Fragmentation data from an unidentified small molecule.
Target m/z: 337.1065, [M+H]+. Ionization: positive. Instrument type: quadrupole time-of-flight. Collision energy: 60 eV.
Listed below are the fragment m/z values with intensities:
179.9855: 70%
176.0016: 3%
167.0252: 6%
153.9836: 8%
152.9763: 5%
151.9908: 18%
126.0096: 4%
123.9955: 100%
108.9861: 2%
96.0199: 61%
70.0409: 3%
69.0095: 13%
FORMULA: C15H17ClN4O3
GROUPS: ester; amide; methoxy; benzene ring; aryl chloride
SMILES: n1cn(C(C)(C)C)nc1C(=O)Nc1ccc(Cl)c(C(=O)OC)c1
